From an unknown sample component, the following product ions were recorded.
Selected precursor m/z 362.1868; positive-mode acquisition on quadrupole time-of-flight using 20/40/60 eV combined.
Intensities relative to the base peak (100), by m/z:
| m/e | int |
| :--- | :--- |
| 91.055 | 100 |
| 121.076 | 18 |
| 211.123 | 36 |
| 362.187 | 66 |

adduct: [M+H]+
neutral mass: 361.1790
precursor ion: C22H24N3O2+
diagnostic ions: 91.055 = benzyl/tropylium
formula: C22H23N3O2
rdbe: 13
smiles: O=C(COc1ccccc1)NC1CCCc2c1cnn2Cc1ccccc1
